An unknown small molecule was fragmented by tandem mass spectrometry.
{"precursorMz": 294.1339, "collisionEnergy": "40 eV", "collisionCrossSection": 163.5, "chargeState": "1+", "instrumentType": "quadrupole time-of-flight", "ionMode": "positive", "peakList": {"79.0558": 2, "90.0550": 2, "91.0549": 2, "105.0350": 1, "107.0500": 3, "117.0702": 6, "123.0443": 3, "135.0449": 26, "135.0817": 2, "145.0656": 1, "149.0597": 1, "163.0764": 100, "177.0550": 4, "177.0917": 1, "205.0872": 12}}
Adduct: [M+H]+
Fragments: 205.0872 C12H13O3+; 177.0550 C10H9O3+; 163.0764 C10H11O2+; 135.0449 C8H7O2+; 123.0443 C7H7O2+; 117.0702 C9H9+
Formula: C15H19NO5
Groups: carboxylic acid, amide, benzene ring
Smiles: O=C(O)CCNC(=O)CCc1ccc2c(c1)OCCCO2
Name: 3-[3-(3,4-dihydro-2H-1,5-benzodioxepin-7-yl)propanamido]propanoic acid
